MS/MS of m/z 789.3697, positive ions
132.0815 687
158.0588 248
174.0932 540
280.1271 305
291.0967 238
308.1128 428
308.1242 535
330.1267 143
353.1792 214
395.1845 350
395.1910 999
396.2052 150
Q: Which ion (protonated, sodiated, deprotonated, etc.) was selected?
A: [2M+H]+
Q: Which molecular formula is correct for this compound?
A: C22H23FN4O2
Q: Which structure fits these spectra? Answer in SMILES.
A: CC(=O)N1Cc2ccccc2CC1c1nc(-c2ccc(F)c(CN(C)C)c2)no1
Q: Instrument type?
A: Bruker timsTOF Pro 2
Q: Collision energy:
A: 60 eV
Q: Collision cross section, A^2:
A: 265.8
